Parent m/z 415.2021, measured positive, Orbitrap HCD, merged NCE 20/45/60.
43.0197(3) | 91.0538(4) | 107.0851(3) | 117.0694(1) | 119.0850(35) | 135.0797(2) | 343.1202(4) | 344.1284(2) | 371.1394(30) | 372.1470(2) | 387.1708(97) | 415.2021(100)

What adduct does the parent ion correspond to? [M]+
Molecular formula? C26H27N2O3+
What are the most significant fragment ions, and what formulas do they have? 387.1708 C24H23N2O3+, 371.1394 C23H19N2O3+, 343.1202 C22H17NO3+, 107.0851 C8H11+, 91.0538 C7H7+
Ontology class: Benzopyrans / 1-benzopyrans
Canonical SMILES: CCOC(=O)c1ccccc1-c1c2ccc(=[N+](C)C)cc-2oc2cc(N(C)C)ccc12
Which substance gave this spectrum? tetramethylrhodamine ethyl ester(1+)
